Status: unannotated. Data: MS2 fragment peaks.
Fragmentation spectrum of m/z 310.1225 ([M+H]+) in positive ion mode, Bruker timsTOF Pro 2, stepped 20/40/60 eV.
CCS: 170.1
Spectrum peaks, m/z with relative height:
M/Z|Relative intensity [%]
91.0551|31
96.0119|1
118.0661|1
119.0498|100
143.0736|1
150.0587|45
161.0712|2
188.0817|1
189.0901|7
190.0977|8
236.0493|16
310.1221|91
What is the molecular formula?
C14H19N3O3S
Annotated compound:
N-{[5-(2-methylphenyl)-1,2,4-oxadiazol-3-yl]methyl}butane-1-sulfonamide
Tentative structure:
CCCCS(=O)(=O)NCc1noc(-c2ccccc2C)n1
